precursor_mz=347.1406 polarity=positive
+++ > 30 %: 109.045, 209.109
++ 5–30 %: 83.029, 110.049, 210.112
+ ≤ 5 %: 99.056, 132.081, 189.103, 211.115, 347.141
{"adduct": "[M+H]+", "candidate_formulas": "C18H19FN2O4 (+1.3 ppm), C16H21F3N2OS (+1.9 ppm), C15H23ClF4O2 (+3.0 ppm), C13H20ClFN6O2 (+3.7 ppm), C16H27ClN2S2 (+8.4 ppm); 80 CHNOPSFCl formulas within 10 ppm", "formula": "C18H19FN2O4", "fragments": "209.109 C11H14FN2O+, 109.045 C7H6F+", "smiles": "CN(Cc1ccc(F)cc1)C(=O)NCCOc1ccc2c(c1)OCO2", "instrument": "Bruker timsTOF Pro 2", "collision_energy": "stepped 20/40/60 eV", "ccs": "182.7"}
